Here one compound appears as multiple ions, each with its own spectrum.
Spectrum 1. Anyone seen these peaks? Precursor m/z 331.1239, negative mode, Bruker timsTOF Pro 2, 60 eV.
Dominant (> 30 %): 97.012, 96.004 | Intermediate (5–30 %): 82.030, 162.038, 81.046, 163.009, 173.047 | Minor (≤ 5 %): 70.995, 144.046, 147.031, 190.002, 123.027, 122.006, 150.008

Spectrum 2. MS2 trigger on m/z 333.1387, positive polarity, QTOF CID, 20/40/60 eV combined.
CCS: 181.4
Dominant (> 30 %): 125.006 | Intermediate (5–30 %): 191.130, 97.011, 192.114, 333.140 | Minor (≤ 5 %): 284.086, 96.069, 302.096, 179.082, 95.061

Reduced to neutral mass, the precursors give 332.1312 from 331.1239 as [M-H]-, 332.1314 from 333.1387 as [M+H]+.
{"formula": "C16H20N4O2S", "fragments": "from the [M+H]+ precursor, 192.114 C10H14N3O+, 191.130 C10H15N4+, 125.006 C6H5OS+, 97.011 C5H5S+", "smiles": "c1(C)sccc1C(=O)NC1CCC(=O)N(C)C1c1ccnn1C", "name": "2-methyl-N-[(2R,3R)-1-methyl-2-(1-methyl-1H-pyrazol-5-yl)-6-oxopiperidin-3-yl]thiophene-3-carboxamide"}
